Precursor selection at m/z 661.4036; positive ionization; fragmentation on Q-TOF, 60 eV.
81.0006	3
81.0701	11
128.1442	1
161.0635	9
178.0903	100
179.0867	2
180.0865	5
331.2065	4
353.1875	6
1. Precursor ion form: [2M+H]+
2. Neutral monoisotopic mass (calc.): 330.1977
3. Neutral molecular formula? C16H30N2O3S
4. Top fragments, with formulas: 178.0903 C7H16NO2S+; 161.0635 C7H13O2S+; 81.0701 C6H9+
5. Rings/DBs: 3
6. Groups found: sulfone, urea
7. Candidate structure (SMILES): CC1CCC(NC(=O)NC2CCC(S(C)(=O)=O)CC2)CC1C
